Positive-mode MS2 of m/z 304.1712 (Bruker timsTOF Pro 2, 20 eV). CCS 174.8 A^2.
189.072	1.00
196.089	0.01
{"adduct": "[M+H]+", "candidate_formulas": "C18H22FNO2 (+1.5 ppm), C10H21N7O4 (-5.2 ppm), C18H25NOS (-5.8 ppm), C12H24F3NO4 (-6.0 ppm), C15H26FNO2S (-9.6 ppm); 18 CHNOPSFCl formulas within 10 ppm", "formula": "C18H22FNO2", "precursor_ion": "C18H23FNO2+", "smiles": "C1C(C)C(CO)CN1Cc1ccc(-c2ccc(F)cc2C)o1"}
